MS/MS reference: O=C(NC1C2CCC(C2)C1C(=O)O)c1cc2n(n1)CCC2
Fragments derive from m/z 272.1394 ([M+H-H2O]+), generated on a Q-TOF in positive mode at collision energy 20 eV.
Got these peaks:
mz,intensity,formula
93.0335,55,C6H5O+
93.0700,27,C7H9+
121.0650,976,C8H9O+
134.0716,125,C7H8N3+
135.0556,275,C7H7N2O+
139.0761,32,C8H11O2+
152.0824,125,C7H10N3O+
206.0926,39,C10H12N3O2+
244.1079,21,C13H14N3O2+
272.1396,999,C15H18N3O2+
